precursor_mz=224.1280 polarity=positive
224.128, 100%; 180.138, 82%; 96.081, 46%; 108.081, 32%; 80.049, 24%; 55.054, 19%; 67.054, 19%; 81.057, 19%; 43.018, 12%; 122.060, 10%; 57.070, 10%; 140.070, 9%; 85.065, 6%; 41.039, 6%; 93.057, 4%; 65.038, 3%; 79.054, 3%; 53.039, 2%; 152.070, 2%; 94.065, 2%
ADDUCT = [M+H]+
NEUTRAL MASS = 223.1208
FORMULA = C12H17NO3
FRAGMENTS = 180.138 C11H18NO+; 108.081 C7H10N+; 96.081 C6H10N+; 81.057 C5H7N+; 80.049 C5H6N+; 67.054 C5H7+; 55.054 C4H7+; 43.018 C2H3O+
NEUTRAL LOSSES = CO2 (carbon dioxide) to 180.138
SMILES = Cc1cc(C(=O)O)c(C)n1C1CCOCC1
INSTRUMENT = Orbitrap ID-X, MSn scans merged into one pseudo-MS2
COLLISION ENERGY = NCE 15/20/30/40/60 merged
